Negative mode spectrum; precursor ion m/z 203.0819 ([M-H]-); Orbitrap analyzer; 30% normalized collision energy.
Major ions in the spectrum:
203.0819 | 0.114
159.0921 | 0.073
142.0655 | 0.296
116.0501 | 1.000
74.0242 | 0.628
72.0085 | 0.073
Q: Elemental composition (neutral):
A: C11H12N2O2
Q: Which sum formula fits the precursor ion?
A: C11H11N2O2-
Q: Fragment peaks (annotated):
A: 159.0921 C10H11N2-, 142.0655 C10H8N-, 116.0501 C8H6N-, 74.0242 C2H4NO2-, 72.0085 C2H2NO2-
Q: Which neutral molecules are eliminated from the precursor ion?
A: CO2 (carbon dioxide) to 159.0921
Q: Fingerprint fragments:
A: 74.0242 = glycinate
Q: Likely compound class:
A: Indoles and derivatives / Indolyl carboxylic acids and derivatives
Q: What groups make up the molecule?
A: carboxylic acid; primary amine; benzene ring; indole
Q: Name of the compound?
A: L-tryptophan
Q: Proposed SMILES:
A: NC(Cc1c[nH]c2ccccc12)C(=O)O
Q: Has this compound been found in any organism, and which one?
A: Atractylodes lancea, Solanum lycopersicum, Caenorhabditis elegans, Pisum sativum and others
